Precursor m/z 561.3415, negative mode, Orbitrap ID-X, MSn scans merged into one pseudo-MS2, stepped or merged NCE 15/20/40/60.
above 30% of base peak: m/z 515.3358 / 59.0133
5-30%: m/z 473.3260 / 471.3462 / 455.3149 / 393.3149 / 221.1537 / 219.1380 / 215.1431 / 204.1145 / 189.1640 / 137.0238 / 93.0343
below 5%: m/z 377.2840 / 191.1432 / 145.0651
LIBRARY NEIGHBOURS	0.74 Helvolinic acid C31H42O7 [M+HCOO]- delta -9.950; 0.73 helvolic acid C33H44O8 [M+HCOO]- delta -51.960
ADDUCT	[M+HCOO]-
NEUTRAL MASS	516.3451
CANDIDATE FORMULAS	C25H46F2N6OS (+2.1 ppm), C23H48F3N4O3P (+3.3 ppm), C31H48O6 (-3.5 ppm); 52 CHNOPSFCl formulas within 5 ppm
FORMULA	C31H48O6
NEUTRAL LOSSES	CH2O2 (formic acid from the adduct) to 515.3358
DIAGNOSTIC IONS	59.0133 = acetate or sugar cross-ring ion
RDBE	8
CLASS	Steroid esters
SMILES	C1CC2C(C)C(O)CCC2(C)C2C(O)CC3C(=C(CCC=C(C)C)C(=O)O)C(OC(C)=O)CC3(C)C12C
NAME	fusidic acid
